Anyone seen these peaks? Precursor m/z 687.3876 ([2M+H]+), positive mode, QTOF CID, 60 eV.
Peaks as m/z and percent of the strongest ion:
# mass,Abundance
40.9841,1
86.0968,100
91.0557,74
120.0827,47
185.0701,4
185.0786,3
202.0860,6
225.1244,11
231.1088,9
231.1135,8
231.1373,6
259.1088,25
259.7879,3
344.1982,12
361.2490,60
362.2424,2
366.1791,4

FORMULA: C19H25N3O3
SMILES: C1CCCCN1C(=O)CNC(=O)C1CC(=O)N(Cc2ccccc2)C1
